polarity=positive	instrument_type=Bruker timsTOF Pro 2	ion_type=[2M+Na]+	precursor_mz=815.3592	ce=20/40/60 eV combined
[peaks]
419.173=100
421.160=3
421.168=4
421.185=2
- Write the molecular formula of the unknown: C18H28N4O4S
- RDB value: 7
